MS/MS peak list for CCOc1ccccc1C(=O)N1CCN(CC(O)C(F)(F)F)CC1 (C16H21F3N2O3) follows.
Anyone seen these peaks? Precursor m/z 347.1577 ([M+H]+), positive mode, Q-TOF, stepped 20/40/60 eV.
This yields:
30-100%: 121.029, 121.066, 149.061
5-30%: 93.034 [C6H5O+], 103.055, 131.050, 347.159 [C16H22F3N2O3+]
0-5%: 77.039 [C6H5+], 91.055, 93.070 [C7H9+]
CCS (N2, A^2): 177.2
